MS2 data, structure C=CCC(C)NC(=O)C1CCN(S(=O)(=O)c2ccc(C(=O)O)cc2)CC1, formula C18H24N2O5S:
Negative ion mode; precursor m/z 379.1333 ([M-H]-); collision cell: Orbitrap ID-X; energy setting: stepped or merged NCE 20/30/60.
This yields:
156.012, 100 C6H6NO2S-; 379.133, 77 C18H23N2O5S-; 141.001, 59 C6H5O2S-; 335.143, 50 C17H23N2O3S-; 92.050, 44 C6H6N-; 63.962, 8 O2S-;
250.054, 4 C12H12NO3S-; 224.075, 3 C11H14NO2S-
